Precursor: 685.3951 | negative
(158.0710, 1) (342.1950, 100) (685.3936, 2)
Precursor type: [2M-H]-
Neutral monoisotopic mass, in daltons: 343.2008
Neutral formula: C18H25N5O2
Fragment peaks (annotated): 342.1950 C18H24N5O2-
Q: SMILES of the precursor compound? Cc1nc(-c2cccc(C(=O)NCC3(N(C)C)CCOCC3)c2)n[nH]1
Which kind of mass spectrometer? Bruker timsTOF Pro 2
Energy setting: 20/40/60 eV combined
CCS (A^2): 261.8
